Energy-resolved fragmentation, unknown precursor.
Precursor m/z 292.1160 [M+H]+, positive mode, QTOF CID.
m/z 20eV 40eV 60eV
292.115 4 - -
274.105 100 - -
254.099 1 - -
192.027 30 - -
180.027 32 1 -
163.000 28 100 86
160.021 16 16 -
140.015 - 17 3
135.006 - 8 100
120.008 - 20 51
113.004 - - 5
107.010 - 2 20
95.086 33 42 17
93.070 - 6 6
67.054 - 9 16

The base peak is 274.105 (C13H15F3NO2+) when the collision energy is low and 135.006 (C5H2F3O+) when it is high.
Fragment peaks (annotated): 274.105 C13H15F3NO2+; 192.027 C7H5F3NO2+; 180.027 C6H5F3NO2+; 163.000 C6H2F3O2+; 140.015 C6H3FNO2+; 135.006 C5H2F3O+; 120.008 C6H2NO2+; 107.010 C4H2F3+
Empirical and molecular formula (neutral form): C13H16F3NO3
SMILES: O=C(NCC1CCCCC1O)c1ccoc1C(F)(F)F
Exam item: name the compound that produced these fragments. N-{[(1R,2S)-2-hydroxycyclohexyl]methyl}-2-(trifluoromethyl)furan-3-carboxamide
